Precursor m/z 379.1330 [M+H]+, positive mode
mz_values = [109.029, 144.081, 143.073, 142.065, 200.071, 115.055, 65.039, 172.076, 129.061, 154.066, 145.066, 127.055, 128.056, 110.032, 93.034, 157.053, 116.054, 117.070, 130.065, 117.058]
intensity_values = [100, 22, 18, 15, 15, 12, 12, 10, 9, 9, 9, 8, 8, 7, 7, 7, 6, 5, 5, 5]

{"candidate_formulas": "C13H17F3N6O4 (-1.6 ppm), C13H21Cl2FN8 (+1.8 ppm), C18H22N2O5S (+2.1 ppm), C12H27ClN2O7S (+7.9 ppm), C11H27N2O8PS (+8.3 ppm); 131 CHNOPSFCl formulas within 10 ppm", "formula": "C18H22N2O5S", "precursor_ion": "C18H23N2O5S+", "smiles": "Cc1ccc(C(=O)Nc2ccc(S(=O)(=O)N3CC(C)OC(C)C3)cc2)o1", "instrument": "Bruker timsTOF Pro 2", "collision_energy": "60 eV", "ccs": "195.7"}
